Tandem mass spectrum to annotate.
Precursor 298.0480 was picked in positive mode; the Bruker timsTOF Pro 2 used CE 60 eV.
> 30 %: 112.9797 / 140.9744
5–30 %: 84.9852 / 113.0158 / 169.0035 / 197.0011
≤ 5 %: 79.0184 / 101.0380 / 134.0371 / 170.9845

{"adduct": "[M+H]+", "formula": "C13H12ClNO5", "name": "1-(8-chloro-2,3-dihydro-1,4-benzodioxine-6-amido)cyclopropane-1-carboxylic acid", "smiles": "O=C(NC1(C(=O)O)CC1)c1cc(Cl)c2c(c1)OCCO2"}
